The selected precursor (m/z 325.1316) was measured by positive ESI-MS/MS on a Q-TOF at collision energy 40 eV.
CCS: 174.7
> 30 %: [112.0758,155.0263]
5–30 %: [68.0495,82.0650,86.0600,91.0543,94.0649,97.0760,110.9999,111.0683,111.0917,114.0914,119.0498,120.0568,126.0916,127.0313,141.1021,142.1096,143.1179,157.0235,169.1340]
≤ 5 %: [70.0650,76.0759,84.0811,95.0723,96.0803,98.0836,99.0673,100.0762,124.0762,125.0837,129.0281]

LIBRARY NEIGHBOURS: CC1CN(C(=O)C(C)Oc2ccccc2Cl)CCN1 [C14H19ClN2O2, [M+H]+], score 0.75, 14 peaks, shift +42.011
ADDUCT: [M+H]+
FORMULA: C16H21ClN2O3
SMILES: CC(Oc1cccc(Cl)c1)C(=O)N1CC2OCCN(C)C2C1
NAME: 2-(3-chlorophenoxy)-1-{4-methyl-octahydropyrrolo[3,4-b][1,4]oxazin-6-yl}propan-1-one
